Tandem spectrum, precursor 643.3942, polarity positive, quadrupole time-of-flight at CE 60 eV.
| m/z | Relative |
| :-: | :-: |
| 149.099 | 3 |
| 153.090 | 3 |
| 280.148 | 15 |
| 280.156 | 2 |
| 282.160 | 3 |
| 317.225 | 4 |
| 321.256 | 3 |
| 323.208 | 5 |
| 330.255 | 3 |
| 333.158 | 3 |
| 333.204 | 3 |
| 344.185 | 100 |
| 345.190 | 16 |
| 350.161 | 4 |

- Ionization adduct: [2M+H]+
- What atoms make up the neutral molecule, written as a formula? C18H27NO4
- Structural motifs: amide; benzene ring
- Structure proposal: CC(CCc1ccc(OC(C)C)cc1)NC(=O)C1COCCO1
- Can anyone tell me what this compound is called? N-{4-[4-(propan-2-yloxy)phenyl]butan-2-yl}-1,4-dioxane-2-carboxamide
